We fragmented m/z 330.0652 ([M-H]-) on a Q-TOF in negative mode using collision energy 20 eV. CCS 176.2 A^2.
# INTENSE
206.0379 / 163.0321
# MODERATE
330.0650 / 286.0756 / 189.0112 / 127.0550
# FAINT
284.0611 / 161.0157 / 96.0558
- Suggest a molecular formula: C16H14ClN3O3
- Structure, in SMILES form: O=C(O)Cn1ccc(NC(=O)C2C3Cc4c(Cl)cccc4C32)n1
